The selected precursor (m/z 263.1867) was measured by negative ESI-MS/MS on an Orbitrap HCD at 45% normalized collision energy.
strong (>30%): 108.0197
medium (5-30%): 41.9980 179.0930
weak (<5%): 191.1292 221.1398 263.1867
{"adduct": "[M-H]-", "formula": "C14H24N4O", "precursor_ion": "C14H23N4O-", "fragments": "221.1398 C11H17N4O-; 191.1292 C10H15N4-; 179.0930 C8H11N4O-; 108.0197 C4H2N3O-; 41.9980 CNO-", "smiles": "CC(C)CC(C)n1nccc1NC(=O)N1CC(C)C1"}
